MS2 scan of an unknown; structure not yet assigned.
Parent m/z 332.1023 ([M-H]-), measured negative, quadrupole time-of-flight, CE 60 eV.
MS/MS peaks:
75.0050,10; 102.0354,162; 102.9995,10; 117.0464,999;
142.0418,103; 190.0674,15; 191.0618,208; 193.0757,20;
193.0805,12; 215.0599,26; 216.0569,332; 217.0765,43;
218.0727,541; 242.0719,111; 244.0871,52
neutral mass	333.1089
precursor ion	C17H13F3N3O-
fragments	244.0871 C16H10N3-; 218.0727 C14H8N3-; 216.0569 C14H6N3-; 191.0618 C13H7N2-; 102.0354 C7H4N-
formula	C17H14F3N3O
smiles	O=C(CCC(F)(F)F)Nc1ccc(-n2ncc3ccccc32)cc1
